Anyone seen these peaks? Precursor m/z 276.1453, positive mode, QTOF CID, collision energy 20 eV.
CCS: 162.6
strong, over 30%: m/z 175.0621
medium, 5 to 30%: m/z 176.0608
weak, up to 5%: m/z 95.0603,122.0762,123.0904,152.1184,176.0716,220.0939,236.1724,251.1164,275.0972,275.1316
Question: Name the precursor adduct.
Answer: [M+H]+
Question: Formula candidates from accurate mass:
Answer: C13H17N5O2 (-0.7 ppm), C11H22N3O3P (-6.7 ppm), C12H22ClN3O2 (-7.4 ppm); 13 CHNOPSFCl formulas within 10 ppm
Question: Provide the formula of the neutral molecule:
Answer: C13H17N5O2
Question: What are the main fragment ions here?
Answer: 175.0621 C8H7N4O+, 152.1184 C8H14N3+
Question: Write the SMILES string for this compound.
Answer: Cn1cc(-c2n[nH]cc2C(=O)NC2CCOCC2)cn1
Question: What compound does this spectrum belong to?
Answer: 1'-methyl-N-(oxan-4-yl)-1H,1'H-[3,4'-bipyrazole]-4-carboxamide
